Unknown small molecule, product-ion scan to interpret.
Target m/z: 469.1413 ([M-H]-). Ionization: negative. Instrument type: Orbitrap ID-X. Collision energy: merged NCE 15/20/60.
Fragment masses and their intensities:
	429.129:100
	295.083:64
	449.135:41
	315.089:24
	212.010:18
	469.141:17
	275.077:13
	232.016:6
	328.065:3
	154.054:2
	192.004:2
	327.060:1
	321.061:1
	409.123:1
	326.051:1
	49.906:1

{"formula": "C23H21F3N6S", "smiles": "N#Cc1cc2cc(CN3CCC(Nc4ncnc5sc(CC(F)(F)F)cc45)CC3)ccc2[nH]1"}
